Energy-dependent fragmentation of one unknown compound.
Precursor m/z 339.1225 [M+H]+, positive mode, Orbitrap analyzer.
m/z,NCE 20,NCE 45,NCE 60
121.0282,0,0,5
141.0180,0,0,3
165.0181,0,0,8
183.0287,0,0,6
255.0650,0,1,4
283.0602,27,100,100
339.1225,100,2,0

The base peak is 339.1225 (C20H19O5+) when the collision energy is low and 283.0602 (C16H11O5+) when it is high.
Fragments: 283.0602 C16H11O5+
Formula: C20H18O5
Class: Phenylpropanoids and polyketides > Isoflavonoids
Name: Dihydroalpinumisoflavone
Smiles: CC1(C)CCc2c(cc3occ(-c4ccc(O)cc4)c(=O)c3c2O)O1
Reported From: Erythrina variegata
